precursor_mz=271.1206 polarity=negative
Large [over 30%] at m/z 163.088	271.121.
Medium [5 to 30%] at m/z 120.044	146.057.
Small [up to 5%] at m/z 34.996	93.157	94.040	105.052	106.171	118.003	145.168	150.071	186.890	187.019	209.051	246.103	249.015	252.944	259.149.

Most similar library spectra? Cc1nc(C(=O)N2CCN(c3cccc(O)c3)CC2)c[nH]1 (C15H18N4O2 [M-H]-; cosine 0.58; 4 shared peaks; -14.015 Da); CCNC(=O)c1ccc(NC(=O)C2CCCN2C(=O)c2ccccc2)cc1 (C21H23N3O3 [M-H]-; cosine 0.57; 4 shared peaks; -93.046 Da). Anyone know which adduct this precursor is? [M-H]-. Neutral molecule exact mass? 272.1273. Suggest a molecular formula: C14H16N4O2. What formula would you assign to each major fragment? 163.088 C9H11N2O-; 120.044 C7H6NO-. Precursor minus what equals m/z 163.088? C5H4N2O. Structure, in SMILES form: O=C(Cn1cccn1)NCCNC(=O)c1ccccc1. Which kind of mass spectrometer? Bruker timsTOF Pro 2. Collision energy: 20/40/60 eV combined. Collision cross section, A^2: 176.3.
